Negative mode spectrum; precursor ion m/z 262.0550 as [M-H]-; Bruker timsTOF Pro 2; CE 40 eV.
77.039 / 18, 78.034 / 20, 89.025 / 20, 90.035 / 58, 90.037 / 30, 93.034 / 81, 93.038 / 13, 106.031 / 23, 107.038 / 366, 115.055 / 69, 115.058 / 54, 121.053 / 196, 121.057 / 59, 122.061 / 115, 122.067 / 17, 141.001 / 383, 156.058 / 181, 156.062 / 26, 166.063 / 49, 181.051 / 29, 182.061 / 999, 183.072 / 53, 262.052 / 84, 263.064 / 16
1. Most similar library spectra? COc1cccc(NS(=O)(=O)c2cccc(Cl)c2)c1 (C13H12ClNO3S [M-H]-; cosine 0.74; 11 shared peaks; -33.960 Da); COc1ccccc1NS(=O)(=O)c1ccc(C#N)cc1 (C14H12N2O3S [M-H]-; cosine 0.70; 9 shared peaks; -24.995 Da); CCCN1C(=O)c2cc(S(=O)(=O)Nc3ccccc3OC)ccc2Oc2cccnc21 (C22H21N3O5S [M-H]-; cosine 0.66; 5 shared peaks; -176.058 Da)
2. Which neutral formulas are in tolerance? C11H7F2N5O (+1.6 ppm), C13H13NO3S (+2.5 ppm), C10H12ClF2N3O (-5.4 ppm), C10H11F2NO5 (+6.6 ppm); 26 CHNOPSFCl formulas within 10 ppm
3. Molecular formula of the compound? C13H13NO3S
4. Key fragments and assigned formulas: 141.001 C6H5O2S-; 122.061 C7H8NO-; 121.053 C7H7NO-; 107.038 C6H5NO-; 93.034 C6H5O-; 90.035 C6H4N-
5. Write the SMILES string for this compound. COc1cccc(NS(=O)(=O)c2ccccc2)c1
